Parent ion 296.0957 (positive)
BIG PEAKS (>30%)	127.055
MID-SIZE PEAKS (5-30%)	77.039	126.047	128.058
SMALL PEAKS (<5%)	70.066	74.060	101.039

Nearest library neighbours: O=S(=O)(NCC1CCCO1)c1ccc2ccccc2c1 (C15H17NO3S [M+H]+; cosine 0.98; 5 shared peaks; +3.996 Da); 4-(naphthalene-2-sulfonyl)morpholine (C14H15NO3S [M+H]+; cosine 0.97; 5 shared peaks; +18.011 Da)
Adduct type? [M+H]+
Best-fit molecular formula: C14H17NO4S
Identify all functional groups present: alcohol, sulfonamide, benzene ring
Proposed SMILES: C(CO)N(CCO)S(=O)(=O)c1ccc2ccccc2c1
Instrument: Bruker timsTOF Pro 2
Which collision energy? 60 eV
Collision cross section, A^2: 161.5
